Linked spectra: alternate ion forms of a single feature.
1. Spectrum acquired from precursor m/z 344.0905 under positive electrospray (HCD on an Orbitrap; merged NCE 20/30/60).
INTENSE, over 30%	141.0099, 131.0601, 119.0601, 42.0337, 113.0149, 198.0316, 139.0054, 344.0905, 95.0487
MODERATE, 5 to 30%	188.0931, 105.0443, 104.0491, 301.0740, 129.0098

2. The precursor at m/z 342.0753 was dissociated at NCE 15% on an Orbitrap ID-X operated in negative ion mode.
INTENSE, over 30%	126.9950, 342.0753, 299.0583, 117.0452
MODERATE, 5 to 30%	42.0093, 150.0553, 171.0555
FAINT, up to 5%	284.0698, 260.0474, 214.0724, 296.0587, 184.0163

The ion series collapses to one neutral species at 343.0832 from 344.0905 as [M+H]+, 343.0826 from 342.0753 as [M-H]-.
{"formula": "C16H14ClN5O2", "fragments": "from the [M+H]+ precursor, 198.0316 C9H9ClNO2+; 141.0099 C7H6ClO+; 113.0149 C6H6Cl+; 95.0487 C6H7O+; 42.0337 C2H4N+", "smiles": "c1cc(Cl)ccc1OCC(=O)NCc1nnnn1-c1ccccc1"}
